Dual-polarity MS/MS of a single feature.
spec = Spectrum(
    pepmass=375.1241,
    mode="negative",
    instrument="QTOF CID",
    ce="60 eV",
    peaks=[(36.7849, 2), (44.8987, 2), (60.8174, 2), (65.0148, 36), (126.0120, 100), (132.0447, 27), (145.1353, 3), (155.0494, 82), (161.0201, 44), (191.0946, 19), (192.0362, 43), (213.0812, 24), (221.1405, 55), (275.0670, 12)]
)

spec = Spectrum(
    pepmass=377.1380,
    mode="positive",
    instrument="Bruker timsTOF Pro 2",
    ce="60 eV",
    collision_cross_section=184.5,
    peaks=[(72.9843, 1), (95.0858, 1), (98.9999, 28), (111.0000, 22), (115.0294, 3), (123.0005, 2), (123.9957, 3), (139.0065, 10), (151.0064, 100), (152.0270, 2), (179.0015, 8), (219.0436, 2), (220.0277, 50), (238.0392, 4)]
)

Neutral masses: 376.1314 from 375.1241 as [M-H]-, 376.1307 from 377.1380 as [M+H]+.
- Neutral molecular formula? C18H21ClN4O3
- Which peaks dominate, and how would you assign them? from the [M+H]+ precursor, 220.0277 C10H7ClN3O+; 111.0000 C6H4Cl+
- Candidate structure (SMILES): c1ccc(-n2nc(C(=O)N3CCCCC3CCC(=O)O)nc2C)c(Cl)c1
